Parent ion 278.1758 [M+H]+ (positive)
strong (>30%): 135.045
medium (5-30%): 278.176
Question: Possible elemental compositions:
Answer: C13H24FNO4 (-1.5 ppm), C16H23NO3 (+2.6 ppm), C14H25F2NS (+3.4 ppm), C11H24ClN5O (+5.7 ppm), C13H27NO3S (-9.5 ppm); 9 CHNOPSFCl formulas within 10 ppm
Question: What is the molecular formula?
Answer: C16H23NO3
Question: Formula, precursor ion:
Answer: C16H24NO3+
Question: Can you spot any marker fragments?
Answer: 135.045 = methylenedioxybenzyl or methoxybenzoyl
Question: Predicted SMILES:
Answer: CCOCC1CCN(C(=O)c2ccccc2OC)CC1
Question: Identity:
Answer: 4-(ethoxymethyl)-1-(2-methoxybenzoyl)piperidine
Question: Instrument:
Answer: Bruker timsTOF Pro 2
Question: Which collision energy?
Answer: 20 eV
Question: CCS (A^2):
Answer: 166.2
